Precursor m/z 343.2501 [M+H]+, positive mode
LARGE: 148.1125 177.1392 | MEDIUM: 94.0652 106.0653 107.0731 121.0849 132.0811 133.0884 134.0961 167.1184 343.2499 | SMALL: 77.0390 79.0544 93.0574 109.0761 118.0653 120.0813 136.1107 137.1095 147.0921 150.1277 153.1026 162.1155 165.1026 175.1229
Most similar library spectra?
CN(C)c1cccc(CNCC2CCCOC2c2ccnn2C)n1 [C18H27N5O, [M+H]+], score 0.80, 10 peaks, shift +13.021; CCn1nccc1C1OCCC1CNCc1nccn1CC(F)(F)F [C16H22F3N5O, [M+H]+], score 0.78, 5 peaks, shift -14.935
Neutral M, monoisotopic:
342.2420
Candidate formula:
C20H30N4O
What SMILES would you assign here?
CCn1cc(C2OCCC2CNCc2cnccc2C(C)(C)C)cn1
Instrument:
Bruker timsTOF Pro 2
Collision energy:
stepped 20/40/60 eV
CCS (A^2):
184.7
